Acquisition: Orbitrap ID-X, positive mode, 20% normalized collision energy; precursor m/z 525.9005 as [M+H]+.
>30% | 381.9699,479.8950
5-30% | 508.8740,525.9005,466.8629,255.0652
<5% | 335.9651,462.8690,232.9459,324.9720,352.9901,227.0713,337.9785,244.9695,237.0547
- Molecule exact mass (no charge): 524.8934
- So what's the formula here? C15H13I2NO4
- Formula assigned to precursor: C15H14I2NO4+
- Fragment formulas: 508.8740 C15H11I2O4+, 479.8950 C14H12I2NO2+, 462.8690 C14H9I2O2+, 381.9699 C15H11IO4+, 335.9651 C14H9IO2+, 324.9720 C13H10IO2+, 255.0652 C15H11O4+, 232.9459 C7H6IO+
- NPClassifier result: Amino acids and Peptides > Small peptides > Aminoacids
- What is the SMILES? NC(Cc1ccc(Oc2ccc(O)c(I)c2)c(I)c1)C(=O)O
- Identify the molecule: 3,3'-Diiodo-L-thyronine
- Which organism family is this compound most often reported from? Hominidae
